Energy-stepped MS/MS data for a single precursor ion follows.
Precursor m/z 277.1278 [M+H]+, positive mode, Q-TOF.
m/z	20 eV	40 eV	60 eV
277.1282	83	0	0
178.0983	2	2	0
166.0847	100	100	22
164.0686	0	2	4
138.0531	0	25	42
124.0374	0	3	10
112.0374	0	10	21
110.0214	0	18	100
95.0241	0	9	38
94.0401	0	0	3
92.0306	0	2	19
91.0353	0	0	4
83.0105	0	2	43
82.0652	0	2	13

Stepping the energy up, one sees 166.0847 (C7H11F3N+) lose its lead to 110.0214 (C3H3F3N+).
FRAGMENTS: 166.0847 C7H11F3N+, 138.0531 C5H7F3N+, 112.0374 C3H5F3N+, 110.0214 C3H3F3N+, 95.0241 C4H3N2O+, 92.0306 C3H4F2N+, 83.0105 C2H2F3+, 82.0652 C5H8N+
FORMULA: C11H15F3N4O
SMILES: c1(C(=O)NC2CCCN(CC(F)(F)F)C2)cc[nH]n1
